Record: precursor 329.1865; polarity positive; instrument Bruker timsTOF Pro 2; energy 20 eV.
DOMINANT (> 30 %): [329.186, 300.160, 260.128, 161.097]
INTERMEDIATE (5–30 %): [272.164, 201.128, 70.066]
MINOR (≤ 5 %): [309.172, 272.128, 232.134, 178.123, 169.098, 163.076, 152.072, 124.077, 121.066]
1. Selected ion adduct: [M+H]+
2. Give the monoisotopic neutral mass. 328.1787
3. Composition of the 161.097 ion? C11H13O+
4. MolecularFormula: C19H24N2O3
5. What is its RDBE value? 9
6. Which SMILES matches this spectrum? COc1cccc(C2CCCN2C(=O)C2CC(=O)N(C3CC3)C2)c1
